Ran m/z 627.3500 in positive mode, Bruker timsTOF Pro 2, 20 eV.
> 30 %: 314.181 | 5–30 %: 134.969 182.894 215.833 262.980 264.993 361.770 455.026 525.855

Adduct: [2M+H]+
Neutral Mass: 313.1712
Formula: C16H27NO3S
Groups: amide; sulfone
Smiles: C1C2CCC(C2)C1CC(=O)NC1CCCC(S(C)(=O)=O)C1
